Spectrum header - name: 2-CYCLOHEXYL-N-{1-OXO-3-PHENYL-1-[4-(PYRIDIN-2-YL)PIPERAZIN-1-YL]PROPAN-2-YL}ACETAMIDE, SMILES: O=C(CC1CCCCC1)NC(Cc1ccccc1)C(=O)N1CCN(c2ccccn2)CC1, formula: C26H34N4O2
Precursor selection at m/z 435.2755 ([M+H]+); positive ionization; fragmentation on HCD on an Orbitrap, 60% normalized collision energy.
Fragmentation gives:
Strong, > 30 %: [120.0805 [C8H10N+] 121.0757 [C7H9N2+]]
Medium, 5–30 %: [164.1182 [C9H14N3+]]
Weak, ≤ 5 %: [55.0540 [C4H7+] 97.1009 [C7H13+] 103.0539 [C8H7+] 147.0913 [C9H11N2+]]
